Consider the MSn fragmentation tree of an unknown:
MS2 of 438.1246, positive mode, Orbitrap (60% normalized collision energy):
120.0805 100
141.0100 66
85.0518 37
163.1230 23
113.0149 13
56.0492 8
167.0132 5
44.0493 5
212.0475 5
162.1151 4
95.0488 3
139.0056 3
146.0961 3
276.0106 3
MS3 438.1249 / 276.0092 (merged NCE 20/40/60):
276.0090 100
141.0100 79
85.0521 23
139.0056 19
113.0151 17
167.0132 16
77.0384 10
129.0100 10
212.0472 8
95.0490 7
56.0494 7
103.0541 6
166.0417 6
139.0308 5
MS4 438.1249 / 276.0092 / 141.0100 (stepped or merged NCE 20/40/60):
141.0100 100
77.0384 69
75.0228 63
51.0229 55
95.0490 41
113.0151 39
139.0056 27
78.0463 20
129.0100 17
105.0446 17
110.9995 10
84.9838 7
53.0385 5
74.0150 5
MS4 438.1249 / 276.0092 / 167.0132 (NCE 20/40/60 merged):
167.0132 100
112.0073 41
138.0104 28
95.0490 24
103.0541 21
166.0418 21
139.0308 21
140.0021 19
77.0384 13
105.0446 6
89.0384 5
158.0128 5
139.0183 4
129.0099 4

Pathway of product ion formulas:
C20H25ClN3O4S+, minus C10H14N2 gives C10H11ClNO4S+, minus C3H5NO3S gives C7H6ClO+
C20H25ClN3O4S+, minus C10H14N2 gives C10H11ClNO4S+, minus C2H5O3S gives C8H6ClNO+
Adduct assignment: [M+H]+
From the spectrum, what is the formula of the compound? C20H24ClN3O4S
Proposed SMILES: O=C(COc1ccc(Cl)cc1)NCCS(=O)(=O)N1CCN(c2ccccc2)CC1
